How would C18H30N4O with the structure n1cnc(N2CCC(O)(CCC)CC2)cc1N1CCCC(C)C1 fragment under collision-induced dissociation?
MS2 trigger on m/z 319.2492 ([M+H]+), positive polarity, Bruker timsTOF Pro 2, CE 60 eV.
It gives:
123.068(15) "C5H7N4+"
135.068(23) "C6H7N4+"
149.108(10)
205.145(100) "C11H17N4+"
237.172(9) "C12H21N4O+"
249.172(23) "C13H21N4O+"
259.193(12) "C15H23N4+"
275.187(10) "C15H23N4O+"
289.203(11) "C16H25N4O+"
319.250(15) "C18H31N4O+"
